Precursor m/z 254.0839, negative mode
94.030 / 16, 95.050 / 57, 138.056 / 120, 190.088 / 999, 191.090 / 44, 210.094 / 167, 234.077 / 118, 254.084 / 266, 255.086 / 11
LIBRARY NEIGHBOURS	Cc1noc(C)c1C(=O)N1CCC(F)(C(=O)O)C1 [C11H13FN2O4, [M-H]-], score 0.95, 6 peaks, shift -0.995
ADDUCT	[M-H]-
NEUTRAL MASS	255.0907
FORMULA	C12H14FNO4
FRAGMENTS	234.077 C12H12NO4-; 210.094 C11H13FNO2-; 190.088 C11H12NO2-; 138.056 C7H8NO2-; 95.050 C6H7O-
SMILES	Cc1cc(C)c(C(=O)N2CCC(F)(C(=O)O)C2)o1
INSTRUMENT	Bruker timsTOF Pro 2
COLLISION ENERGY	20 eV
